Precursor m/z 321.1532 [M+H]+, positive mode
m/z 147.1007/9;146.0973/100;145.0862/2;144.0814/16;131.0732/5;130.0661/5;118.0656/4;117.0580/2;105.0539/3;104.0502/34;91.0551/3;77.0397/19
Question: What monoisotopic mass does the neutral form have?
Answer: 320.1449
Question: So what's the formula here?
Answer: C16H18F2N4O
Question: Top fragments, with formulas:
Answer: 118.0656 C8H8N+
Question: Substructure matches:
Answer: amide, aniline nitrogen, benzene ring, pyrrolidine, pyrazole
Question: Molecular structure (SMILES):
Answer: O=C(Nc1ccn(CC(F)F)n1)C1CCCN1c1ccccc1
Question: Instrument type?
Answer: Bruker timsTOF Pro 2
Question: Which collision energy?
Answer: 60 eV
